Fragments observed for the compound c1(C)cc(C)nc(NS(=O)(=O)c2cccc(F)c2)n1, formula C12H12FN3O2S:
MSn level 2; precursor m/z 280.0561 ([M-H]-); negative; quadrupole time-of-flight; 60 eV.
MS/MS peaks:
135.036(36%)
134.042(3%)
122.072(100%) C6H8N3-
115.030(4%)
111.023(9%)
110.040(25%)
106.040(97%) C5H4N3-
95.029(8%) C6H4F-
91.018(10%)
90.034(4%) C6H4N-
81.044(4%)
77.965(3%) NO2S-
